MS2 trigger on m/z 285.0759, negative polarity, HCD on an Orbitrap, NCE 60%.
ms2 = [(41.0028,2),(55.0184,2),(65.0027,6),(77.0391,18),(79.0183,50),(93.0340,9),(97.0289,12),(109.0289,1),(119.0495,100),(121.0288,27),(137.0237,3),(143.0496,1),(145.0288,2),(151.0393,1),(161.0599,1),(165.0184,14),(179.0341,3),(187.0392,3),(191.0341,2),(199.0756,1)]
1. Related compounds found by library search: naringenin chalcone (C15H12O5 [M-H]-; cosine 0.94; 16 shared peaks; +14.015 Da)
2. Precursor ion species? [M-H]-
3. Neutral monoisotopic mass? 286.0841
4. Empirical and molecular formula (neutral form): C16H14O5
5. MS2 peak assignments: 165.0184 C8H5O4-, 121.0288 C7H5O2-, 119.0495 C8H7O-, 79.0183 C5H3O-, 77.0391 C6H5-
6. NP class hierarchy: Shikimates and Phenylpropanoids / Flavonoids / Flavanones
7. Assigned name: Poriol
8. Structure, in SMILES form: Cc1c(O)cc2c(c1O)C(=O)CC(c1ccc(O)cc1)O2
9. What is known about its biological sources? Pinus morrisonicola
